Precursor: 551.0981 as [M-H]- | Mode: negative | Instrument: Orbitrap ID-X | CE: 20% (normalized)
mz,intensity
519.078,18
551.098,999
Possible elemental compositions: C17H29Cl2F2N6O4PS (0.0 ppm), C31H20O10 (-0.5 ppm), C27H25ClF3O5P (-4.8 ppm); 396 CHNOPSFCl formulas within 5 ppm
Deduce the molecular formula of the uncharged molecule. C31H20O10
